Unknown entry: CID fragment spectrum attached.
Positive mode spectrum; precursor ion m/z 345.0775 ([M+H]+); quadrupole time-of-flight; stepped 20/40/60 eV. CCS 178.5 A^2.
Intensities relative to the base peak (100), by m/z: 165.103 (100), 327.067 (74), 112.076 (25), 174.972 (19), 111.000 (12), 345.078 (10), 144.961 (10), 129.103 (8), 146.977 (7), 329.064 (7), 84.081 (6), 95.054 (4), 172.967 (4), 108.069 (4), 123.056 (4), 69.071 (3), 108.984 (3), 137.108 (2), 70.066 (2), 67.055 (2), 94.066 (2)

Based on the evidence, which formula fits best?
C15H18Cl2N2O3
Substructures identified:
amide; lactam; benzene ring; aryl chloride
Candidate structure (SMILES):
C(NC(=O)CCOc1cc(Cl)ccc1Cl)C1CCCC(=O)N1
Molecule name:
3-(2,5-dichlorophenoxy)-N-{[(2R)-6-oxopiperidin-2-yl]methyl}propanamide
